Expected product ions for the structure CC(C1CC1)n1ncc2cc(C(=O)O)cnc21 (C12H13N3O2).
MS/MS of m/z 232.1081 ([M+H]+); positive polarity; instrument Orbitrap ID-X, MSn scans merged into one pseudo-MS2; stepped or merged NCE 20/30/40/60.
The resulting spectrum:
m/z 53.0385 intensidad 7 (C4H5+)
m/z 65.0384 intensidad 13
m/z 80.0493 intensidad 11
m/z 108.0443 intensidad 9
m/z 136.0504 intensidad 14 (C6H6N3O+)
m/z 164.0453 intensidad 100 (C7H6N3O2+)
m/z 176.0454 intensidad 7 (C8H6N3O2+)
m/z 232.1077 intensidad 17 (C12H14N3O2+)
